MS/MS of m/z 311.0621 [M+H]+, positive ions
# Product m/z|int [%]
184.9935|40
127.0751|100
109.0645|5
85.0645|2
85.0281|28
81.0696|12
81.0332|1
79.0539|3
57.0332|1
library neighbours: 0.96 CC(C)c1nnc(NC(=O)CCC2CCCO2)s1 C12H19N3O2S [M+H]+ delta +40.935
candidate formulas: C6H17Cl2FN6OS (+0.8 ppm), C14H15ClN2O2S (+1.8 ppm), C12H14N4O2S2 (-3.2 ppm); 44 CHNOPSFCl formulas within 5 ppm
formula: C14H15ClN2O2S
groups: amide, benzene ring, thiazole, aryl chloride
smiles: O=C(CCC1CCCO1)Nc1nc2ccc(Cl)cc2s1
instrument: Orbitrap ID-X
collision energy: 30% (normalized)
